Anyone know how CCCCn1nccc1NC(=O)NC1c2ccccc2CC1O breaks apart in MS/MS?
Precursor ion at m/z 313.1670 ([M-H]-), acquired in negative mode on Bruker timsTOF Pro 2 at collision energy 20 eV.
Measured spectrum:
#1 82.0409 [0.035]
#2 138.1035 [0.142]
#3 146.0614 [0.150]
#4 156.0449 [0.020]
#5 174.0559 [1.000]
Collision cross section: 178.4
